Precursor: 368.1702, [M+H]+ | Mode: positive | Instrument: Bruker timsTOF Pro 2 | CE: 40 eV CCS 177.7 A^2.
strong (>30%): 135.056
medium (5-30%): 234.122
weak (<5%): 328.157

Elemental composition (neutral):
C17H20F3N5O
MS2 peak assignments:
234.122 C10H15F3N3+, 135.056 C7H7N2O+
Assigned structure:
Cc1cc(NC(=O)N(C)CC2CCc3nc(C(F)(F)F)cn3C2)ccn1
